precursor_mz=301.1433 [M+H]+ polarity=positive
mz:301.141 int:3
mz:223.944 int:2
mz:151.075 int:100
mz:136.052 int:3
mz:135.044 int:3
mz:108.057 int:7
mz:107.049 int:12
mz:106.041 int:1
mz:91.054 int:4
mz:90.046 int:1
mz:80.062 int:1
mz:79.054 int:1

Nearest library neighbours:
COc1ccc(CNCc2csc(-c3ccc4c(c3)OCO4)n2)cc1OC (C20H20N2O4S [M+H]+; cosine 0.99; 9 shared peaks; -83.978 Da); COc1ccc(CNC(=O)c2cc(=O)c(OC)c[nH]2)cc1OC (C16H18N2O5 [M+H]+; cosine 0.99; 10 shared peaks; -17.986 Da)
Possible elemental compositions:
C16H22F2OS (+0.3 ppm), C18H20O4 (-0.5 ppm), C11H20N6O2S (-2.7 ppm), C19H16N4 (-4.9 ppm); 19 CHNOPSFCl formulas within 5 ppm
Which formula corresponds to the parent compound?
C18H20O4
Groups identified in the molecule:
ketone; methoxy; benzene ring
Write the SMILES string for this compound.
COc1ccc(C(=O)CCc2ccc(OC)c(OC)c2)cc1
Which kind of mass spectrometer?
Orbitrap ID-X
Collision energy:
merged NCE 15/20/60
